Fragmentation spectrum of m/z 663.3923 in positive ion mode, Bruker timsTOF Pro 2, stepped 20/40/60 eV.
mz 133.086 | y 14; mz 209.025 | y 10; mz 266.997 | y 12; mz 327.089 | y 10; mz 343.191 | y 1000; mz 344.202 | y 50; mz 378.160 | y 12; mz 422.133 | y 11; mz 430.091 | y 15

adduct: [2M+Na]+
formula: C17H25FN4O
fragments: 343.191 C17H25FN4NaO+
smiles: CC(C)N1CCC(N2CCCN(c3cncc(F)c3)CC2)C1=O
